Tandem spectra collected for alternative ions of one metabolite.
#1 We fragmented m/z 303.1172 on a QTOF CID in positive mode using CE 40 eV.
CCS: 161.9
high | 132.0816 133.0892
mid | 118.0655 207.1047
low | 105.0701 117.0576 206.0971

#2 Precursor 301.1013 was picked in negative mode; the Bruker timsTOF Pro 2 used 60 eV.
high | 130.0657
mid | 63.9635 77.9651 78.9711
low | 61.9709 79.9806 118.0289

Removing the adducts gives 302.1099 from 303.1172 as [M+H]+, 302.1086 from 301.1013 as [M-H]-.
1. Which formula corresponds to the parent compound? C16H18N2O2S
2. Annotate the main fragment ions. from the [M-H]- precursor, 130.0657 C9H8N-, 79.9806 H2NO2S-, 77.9651 NO2S-, 63.9635 O2S-, 61.9709 NOS-
3. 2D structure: Cc1cccc2c1N(Cc1ccccc1S(N)(=O)=O)CC2
4. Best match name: 2-[(7-methyl-2,3-dihydro-1H-indol-1-yl)methyl]benzene-1-sulfonamide
